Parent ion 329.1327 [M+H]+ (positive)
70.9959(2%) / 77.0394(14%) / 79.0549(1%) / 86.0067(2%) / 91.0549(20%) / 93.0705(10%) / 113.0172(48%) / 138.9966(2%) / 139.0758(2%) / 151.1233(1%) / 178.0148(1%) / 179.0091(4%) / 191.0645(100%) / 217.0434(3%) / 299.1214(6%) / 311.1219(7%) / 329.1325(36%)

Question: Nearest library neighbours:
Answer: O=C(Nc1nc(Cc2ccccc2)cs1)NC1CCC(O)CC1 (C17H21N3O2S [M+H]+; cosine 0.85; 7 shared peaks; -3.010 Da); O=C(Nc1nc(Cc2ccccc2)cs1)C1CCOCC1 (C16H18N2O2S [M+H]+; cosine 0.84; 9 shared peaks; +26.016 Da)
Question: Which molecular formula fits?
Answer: C18H20N2O2S
Question: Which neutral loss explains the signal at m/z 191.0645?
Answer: C8H10O2
Question: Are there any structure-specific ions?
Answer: 91.0549 = benzyl/tropylium; 77.0394 = phenyl
Question: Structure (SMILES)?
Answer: c1cccc(Cc2csc(NC(=O)C3CC34CCOCC4)n2)c1
Question: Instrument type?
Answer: Bruker timsTOF Pro 2
Question: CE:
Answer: 20/40/60 eV combined
Question: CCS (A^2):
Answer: 180.2
